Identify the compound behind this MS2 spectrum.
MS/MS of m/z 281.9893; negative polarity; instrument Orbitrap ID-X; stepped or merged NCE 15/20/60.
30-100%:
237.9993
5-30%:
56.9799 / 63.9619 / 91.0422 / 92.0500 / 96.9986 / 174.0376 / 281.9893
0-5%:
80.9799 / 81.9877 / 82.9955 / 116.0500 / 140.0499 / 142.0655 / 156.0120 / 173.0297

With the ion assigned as [M-H]-, the free molecule has mass 281.9893 + 1.0073 = 282.9966.
Candidate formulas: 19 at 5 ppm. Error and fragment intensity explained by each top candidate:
C11H9NO4S2 -2.6 ppm, 100%
C9H3F2N5O2S -3.4 ppm, 65%
C9H9ClF2NO3P -3.8 ppm, 74%
C10H9Cl2F2NO2 -4.5 ppm, 74%
Only C11H9NO4S2 explains m/z 63.9619, assigning it to O2S-; C10H9Cl2F2NO2 does not.
Result: C11H9NO4S2 explains the most MS/MS signal at -2.6 ppm, RDBE 8.
Main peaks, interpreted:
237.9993 C10H8NO2S2-, loss of carbon dioxide (CO2)
92.0500 C6H6N-, loss of C5H2O4S2
91.0422 C6H5N-, loss of C5H3O4S2
82.9955 C4H3S-, loss of C7H5NO4S
63.9619 O2S-, loss of C11H8NO2S
The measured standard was 4-(anilinosulfonyl)-2-thiophenecarboxylic acid (C11H9NO4S2), SMILES O=C(O)c1cc(S(=O)(=O)Nc2ccccc2)cs1.
